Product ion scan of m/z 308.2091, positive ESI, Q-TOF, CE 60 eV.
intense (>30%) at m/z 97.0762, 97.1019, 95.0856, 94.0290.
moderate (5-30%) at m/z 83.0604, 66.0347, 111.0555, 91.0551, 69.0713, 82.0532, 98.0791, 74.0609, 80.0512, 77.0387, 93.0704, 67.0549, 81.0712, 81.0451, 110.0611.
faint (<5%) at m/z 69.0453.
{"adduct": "[M+H]+", "formula": "C15H25N5O2", "rdbe": "6", "groups": "amide", "smiles": "CC(=O)N(C)Cc1cn(CC(=O)NC2CCC(C)CC2)nn1"}
